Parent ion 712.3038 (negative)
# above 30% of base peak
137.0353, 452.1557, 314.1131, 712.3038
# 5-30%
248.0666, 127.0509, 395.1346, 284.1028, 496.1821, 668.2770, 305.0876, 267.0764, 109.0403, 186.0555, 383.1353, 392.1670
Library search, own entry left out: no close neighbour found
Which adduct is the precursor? [M-H]-
Suggest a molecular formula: C32H43N9O10
Molecular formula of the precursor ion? C32H42N9O10-
Major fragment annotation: 496.1821 C24H26N5O7-, 284.1028 C15H14N3O3-, 248.0666 C11H10N3O4-, 137.0353 C6H5N2O2-, 127.0509 C5H7N2O2-
Name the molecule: RETF
Structure, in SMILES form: CC(=O)NC(CCCN=C(N)N)C(=O)NC(CCC(=O)O)C(=O)NC(C(=O)NC(Cc1ccccc1)C(=O)Nc1ccc([N+](=O)[O-])cc1)C(C)O
Which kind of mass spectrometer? Orbitrap ID-X
Collision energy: merged NCE 20/30/60
